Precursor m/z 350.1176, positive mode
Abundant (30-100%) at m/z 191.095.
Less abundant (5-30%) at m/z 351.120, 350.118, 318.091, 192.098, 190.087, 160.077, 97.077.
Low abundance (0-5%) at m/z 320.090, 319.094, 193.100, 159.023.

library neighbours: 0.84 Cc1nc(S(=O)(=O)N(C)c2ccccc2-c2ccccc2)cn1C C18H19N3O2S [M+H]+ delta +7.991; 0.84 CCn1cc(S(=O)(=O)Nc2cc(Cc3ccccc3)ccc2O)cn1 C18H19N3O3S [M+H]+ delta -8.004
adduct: [M+H]+
formula: C16H19N3O4S
fragments: 318.091 C15H16N3O3S+; 191.095 C11H13NO2+; 190.087 C11H12NO2+; 160.077 C10H10NO+; 97.077 C5H9N2+
rdbe: 9
smiles: COC(=O)c1ccc2c(c1)CCCN2S(=O)(=O)c1cn(C)c(C)n1
instrument: Bruker timsTOF Pro 2
collision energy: 20 eV
ccs: 179.8
